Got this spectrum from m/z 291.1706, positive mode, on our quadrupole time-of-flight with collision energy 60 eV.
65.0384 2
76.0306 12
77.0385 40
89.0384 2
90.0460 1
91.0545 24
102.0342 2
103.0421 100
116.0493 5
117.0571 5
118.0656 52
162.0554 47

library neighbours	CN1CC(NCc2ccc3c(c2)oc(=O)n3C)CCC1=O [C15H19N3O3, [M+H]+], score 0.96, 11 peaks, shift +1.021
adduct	[M+H]+
neutral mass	290.1630
candidate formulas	C16H22N2O3 (+1.0 ppm), C15H27ClO3 (-5.3 ppm), C11H22F4N2O2 (+5.5 ppm); 14 CHNOPSFCl formulas within 10 ppm
formula	C16H22N2O3
smiles	Cn1c(=O)oc2cc(CNCC3CCC(C)(C)O3)ccc21
